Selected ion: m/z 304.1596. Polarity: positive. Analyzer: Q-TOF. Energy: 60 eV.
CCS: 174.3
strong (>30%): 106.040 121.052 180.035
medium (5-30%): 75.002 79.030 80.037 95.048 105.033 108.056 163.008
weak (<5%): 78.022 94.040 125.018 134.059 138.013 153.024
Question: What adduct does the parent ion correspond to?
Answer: [M+H]+
Question: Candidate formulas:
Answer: C15H21N5S (+1.8 ppm), C11H21N5O5 (-6.4 ppm), C17H19F2N3 (-7.9 ppm), C7H20ClF2N9 (+8.2 ppm); 20 CHNOPSFCl formulas within 10 ppm
Question: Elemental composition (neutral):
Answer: C15H21N5S
Question: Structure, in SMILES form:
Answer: CCn1c(SC2CCC(C)(C)C2)nnc1-c1cnccn1
